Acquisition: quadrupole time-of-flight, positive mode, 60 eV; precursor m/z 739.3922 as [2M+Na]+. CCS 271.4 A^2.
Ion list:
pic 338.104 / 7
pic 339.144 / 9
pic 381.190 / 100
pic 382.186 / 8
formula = C19H26N4O3
smiles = c1(C(=O)NCC2CC(c3nncn3C)CC2O)ccc(OC(C)C)cc1
